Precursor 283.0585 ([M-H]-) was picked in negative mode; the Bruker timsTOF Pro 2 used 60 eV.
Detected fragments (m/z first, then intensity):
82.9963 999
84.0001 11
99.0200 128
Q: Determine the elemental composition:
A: C12H16N2O2S2
Q: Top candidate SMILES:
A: C(NC(=O)CNC(=O)c1cccs1)C1CCCS1
